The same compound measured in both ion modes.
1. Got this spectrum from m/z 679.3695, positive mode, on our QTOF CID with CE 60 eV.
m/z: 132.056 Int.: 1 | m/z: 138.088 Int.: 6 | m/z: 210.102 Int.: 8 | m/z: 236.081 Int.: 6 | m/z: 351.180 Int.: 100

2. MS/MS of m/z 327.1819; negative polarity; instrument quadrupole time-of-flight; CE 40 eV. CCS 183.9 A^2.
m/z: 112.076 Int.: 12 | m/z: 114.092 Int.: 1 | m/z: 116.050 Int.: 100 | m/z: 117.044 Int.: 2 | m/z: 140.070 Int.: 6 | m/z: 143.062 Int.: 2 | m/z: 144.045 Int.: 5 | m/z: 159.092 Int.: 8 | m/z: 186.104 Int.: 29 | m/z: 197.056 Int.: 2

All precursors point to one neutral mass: 328.1901 from 679.3695 as [2M+Na]+; 328.1892 from 327.1819 as [M-H]-.
Proposed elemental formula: C18H24N4O2. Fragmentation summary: from the [2M+Na]+ precursor, 351.180 C18H24N4NaO2+; 236.081 C14H10N3O+; 138.088 C6H13NNaO+. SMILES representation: O=C(NC(C)c1ccccc1-n1cccn1)NC1CCCCC1O.
